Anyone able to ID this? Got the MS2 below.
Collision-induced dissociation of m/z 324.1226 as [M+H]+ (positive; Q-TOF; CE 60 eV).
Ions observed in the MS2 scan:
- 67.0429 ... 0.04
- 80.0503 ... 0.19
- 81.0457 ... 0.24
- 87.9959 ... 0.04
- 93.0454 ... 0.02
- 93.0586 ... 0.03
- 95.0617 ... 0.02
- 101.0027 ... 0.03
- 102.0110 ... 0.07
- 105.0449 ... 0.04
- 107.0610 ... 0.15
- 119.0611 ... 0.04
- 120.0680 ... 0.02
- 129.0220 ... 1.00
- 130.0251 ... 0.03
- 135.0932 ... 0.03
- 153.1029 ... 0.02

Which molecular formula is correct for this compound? C14H18ClN5O2
Compound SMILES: Cn1cc(Cl)c(CNC(=O)C2CCCOC2c2cn[nH]c2)n1
What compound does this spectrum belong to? (2R,3R)-N-[(4-chloro-1-methyl-1H-pyrazol-3-yl)methyl]-2-(1H-pyrazol-4-yl)oxane-3-carboxamide
